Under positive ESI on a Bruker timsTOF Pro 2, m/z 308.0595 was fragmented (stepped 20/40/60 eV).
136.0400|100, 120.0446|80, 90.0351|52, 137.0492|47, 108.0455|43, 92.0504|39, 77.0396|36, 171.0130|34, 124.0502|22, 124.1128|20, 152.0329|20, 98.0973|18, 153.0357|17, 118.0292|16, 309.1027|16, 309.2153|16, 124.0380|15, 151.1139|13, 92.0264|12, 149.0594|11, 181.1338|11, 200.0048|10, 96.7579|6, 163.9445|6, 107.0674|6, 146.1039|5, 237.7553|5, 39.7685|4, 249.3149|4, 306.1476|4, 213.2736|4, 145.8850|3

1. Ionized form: [M+H]+
2. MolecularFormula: C14H13NO5S
3. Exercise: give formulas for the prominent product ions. 136.0400 C7H6NO2+, 120.0446 C7H6NO+, 92.0504 C6H6N+
4. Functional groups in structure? carboxylic acid, methoxy, aniline nitrogen, sulfonamide, benzene ring
5. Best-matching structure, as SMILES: COc1ccccc1S(=O)(=O)Nc1cccc(C(=O)O)c1
6. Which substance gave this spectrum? 3-(2-methoxybenzenesulfonamido)benzoic acid
